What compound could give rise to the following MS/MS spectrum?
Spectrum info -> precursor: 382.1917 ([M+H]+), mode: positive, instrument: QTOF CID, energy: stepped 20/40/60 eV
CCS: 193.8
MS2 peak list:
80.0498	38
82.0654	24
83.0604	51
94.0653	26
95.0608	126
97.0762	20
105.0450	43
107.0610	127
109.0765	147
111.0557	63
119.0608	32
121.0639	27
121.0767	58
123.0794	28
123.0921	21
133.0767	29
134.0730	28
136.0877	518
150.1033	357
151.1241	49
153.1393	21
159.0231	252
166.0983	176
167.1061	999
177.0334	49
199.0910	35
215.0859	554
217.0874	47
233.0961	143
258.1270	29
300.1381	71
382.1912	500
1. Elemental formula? C17H27N5O3S
2. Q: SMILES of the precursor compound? Cc1nn(CC(C)C)c(C)c1S(=O)(=O)N1CCOC(c2cnn(C)c2)C1
